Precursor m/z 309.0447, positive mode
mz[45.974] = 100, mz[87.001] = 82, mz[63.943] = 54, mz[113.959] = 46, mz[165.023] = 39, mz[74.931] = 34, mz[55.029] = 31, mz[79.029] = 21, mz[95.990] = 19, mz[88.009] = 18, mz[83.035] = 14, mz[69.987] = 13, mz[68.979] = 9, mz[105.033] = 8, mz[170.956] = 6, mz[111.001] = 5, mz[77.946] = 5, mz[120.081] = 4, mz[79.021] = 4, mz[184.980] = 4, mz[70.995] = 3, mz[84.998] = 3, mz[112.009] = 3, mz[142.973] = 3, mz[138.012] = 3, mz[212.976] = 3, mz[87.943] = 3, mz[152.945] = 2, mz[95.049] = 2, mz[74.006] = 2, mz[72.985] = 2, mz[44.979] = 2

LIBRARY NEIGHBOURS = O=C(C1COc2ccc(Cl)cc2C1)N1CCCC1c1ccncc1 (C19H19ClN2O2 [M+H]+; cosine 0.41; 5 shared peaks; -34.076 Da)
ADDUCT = [M+H]+
FORMULA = C8H8N10S2
SMILES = Cn1nnnc1Sc1ccc(Sc2nnnn2C)nn1
INSTRUMENT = Orbitrap ID-X
COLLISION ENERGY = NCE 60
